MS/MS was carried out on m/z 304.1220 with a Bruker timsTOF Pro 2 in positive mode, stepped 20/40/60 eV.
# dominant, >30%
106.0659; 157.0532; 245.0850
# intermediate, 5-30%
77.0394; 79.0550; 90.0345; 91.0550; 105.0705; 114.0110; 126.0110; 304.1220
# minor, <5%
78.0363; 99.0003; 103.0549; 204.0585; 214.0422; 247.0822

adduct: [M+H]+
neutral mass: 303.1138
formula: C16H18ClN3O
rdbe: 9
smiles: CN(Cc1ncccc1Cl)C(CC(N)=O)c1ccccc1
